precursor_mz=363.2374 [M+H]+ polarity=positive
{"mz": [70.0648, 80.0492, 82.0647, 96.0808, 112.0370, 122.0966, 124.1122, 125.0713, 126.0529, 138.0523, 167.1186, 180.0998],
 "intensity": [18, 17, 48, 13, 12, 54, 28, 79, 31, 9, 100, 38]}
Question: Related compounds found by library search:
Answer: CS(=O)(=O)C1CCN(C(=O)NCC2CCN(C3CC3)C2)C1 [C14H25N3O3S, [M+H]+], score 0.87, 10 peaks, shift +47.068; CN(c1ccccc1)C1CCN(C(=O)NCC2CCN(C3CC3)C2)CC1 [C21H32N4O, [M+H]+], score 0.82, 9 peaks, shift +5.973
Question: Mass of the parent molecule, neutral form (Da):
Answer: 362.2293
Question: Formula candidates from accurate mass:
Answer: C18H34O7 (-0.9 ppm), C17H29F3N4O (+2.1 ppm), C19H38O2S2 (-3.3 ppm), C17H32F2N4S (-4.0 ppm), C15H34N6S2 (+4.1 ppm); 23 CHNOPSFCl formulas within 10 ppm
Question: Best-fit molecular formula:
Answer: C17H29F3N4O
Question: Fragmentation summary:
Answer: 180.0998 C8H13F3N+; 167.1186 C9H15N2O+; 126.0529 C4H7F3N+; 125.0713 C6H9N2O+; 124.1122 C8H14N+; 122.0966 C8H12N+; 82.0647 C5H8N+; 70.0648 C4H8N+
Question: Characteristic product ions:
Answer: 70.0648 = pyrrolinium (proline/pyrrolidine immonium)
Question: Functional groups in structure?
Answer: tertiary amine; urea; piperidine; pyrrolidine; trifluoromethyl
Question: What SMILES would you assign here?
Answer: O=C(NCC1CCN(CC(F)(F)F)CC1)NCC1CCN(C2CC2)C1
Question: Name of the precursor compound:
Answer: 3-[(1-cyclopropylpyrrolidin-3-yl)methyl]-1-{[1-(2,2,2-trifluoroethyl)piperidin-4-yl]methyl}urea
Question: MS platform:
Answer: Bruker timsTOF Pro 2
Question: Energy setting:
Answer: 60 eV
Question: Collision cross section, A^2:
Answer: 186.0
